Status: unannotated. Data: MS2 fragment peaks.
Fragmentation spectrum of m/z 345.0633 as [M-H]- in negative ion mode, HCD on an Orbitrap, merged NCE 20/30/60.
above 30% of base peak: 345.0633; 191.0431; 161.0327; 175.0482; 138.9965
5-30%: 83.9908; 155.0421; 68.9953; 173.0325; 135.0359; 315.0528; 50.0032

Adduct [M-H]- -> M = 345.0633 + 1.0073 = 346.0706 Da
Filtering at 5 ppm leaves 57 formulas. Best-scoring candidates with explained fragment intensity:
C11H15F4N2O4P +0.1 ppm, 89%
C13H13F3N4O2S -1.6 ppm, 100%
C13H19ClF3O3P -1.9 ppm, 90%
C15H14ClF3N2O2 +2.9 ppm, 89%
C14H17F2N2O2PS -3.1 ppm, 93%
Alternative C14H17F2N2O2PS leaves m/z 68.9953 unexplained; C13H13F3N4O2S annotates it as CF3-.
Chosen: C13H13F3N4O2S. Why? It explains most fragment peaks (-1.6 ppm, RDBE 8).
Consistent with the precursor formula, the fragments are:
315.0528 C12H10F3N4OS-, loss of formaldehyde (CH2O)
175.0482 C7H6F3N2-, loss of C6H6N2O2S
173.0325 C7H4F3N2-, loss of C6H8N2O2S
161.0327 C6H4F3N2-, loss of C7H8N2O2S
155.0421 C7H5F2N2-, loss of C6H7FN2O2S
138.9965 C5H3N2OS-, loss of C8H9F3N2O
83.9908 C3H2NS-, loss of C10H10F3N3O2
68.9953 CF3-, loss of C12H12N4O2S
50.0032 C3N-, loss of C10H12F3N3O2S
Proposed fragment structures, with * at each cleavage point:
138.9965 *C(=O)NCc1nccs1
83.9908 *c1nccs1
68.9953 *C(F)(F)F
Identification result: N-[(1,3-thiazol-2-yl)methyl]-2-[3-(trifluoromethyl)-1H,4H,6H,7H-pyrano[4,3-c]pyrazol-1-yl]acetamide (C13H13F3N4O2S) with SMILES n1ccsc1CNC(=O)Cn1nc(C(F)(F)F)c2c1CCOC2.
